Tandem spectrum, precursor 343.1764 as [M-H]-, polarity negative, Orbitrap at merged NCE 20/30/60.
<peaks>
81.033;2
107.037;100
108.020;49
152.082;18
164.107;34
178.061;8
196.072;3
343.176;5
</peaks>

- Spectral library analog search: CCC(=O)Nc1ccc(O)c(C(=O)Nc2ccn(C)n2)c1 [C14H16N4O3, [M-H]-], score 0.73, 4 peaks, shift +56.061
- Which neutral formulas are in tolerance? C11H29FN6OS2 (+2.5 ppm), C18H24N4O3 (-3.4 ppm), C9H26FN8O3P (-3.7 ppm), C10H25FN6O6 (+5.0 ppm); 24 CHNOPSFCl formulas within 5 ppm
- Formula: C18H24N4O3
- What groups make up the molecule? urea, benzene ring, pyrazole
- Structure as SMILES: CCCCOc1ccc(NC(=O)Nc2cnn(C3CCOC3)c2)cc1
